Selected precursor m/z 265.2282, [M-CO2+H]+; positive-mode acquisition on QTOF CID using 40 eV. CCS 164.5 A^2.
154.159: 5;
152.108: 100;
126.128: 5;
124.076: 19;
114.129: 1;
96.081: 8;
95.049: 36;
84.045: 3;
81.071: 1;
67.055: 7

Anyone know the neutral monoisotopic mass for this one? 308.2100
Chemical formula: C17H28N2O3
Identify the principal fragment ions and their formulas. 154.159 C10H20N+, 152.108 C9H14NO+, 126.128 C8H16N+, 124.076 C7H10NO+, 96.081 C6H10N+, 95.049 C6H7O+, 84.045 C4H6NO+, 67.055 C5H7+
How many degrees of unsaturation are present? 5
In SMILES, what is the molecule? CC1CC(C)CN(CCCNC(=O)C2(C(=O)O)CC=CC2)C1
